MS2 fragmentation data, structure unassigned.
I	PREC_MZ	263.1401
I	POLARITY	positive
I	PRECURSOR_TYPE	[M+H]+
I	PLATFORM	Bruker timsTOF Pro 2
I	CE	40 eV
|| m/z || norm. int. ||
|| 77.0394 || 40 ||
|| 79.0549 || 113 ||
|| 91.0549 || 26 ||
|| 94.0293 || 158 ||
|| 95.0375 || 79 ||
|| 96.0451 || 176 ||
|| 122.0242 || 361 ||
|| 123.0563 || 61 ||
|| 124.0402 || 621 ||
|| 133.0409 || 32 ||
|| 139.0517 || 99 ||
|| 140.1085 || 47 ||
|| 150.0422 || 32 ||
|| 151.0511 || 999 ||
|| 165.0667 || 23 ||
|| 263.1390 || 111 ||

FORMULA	C14H18N2O3
SMILES	O=C(c1cncc(O)c1)N1CCC(O)C12CCCC2
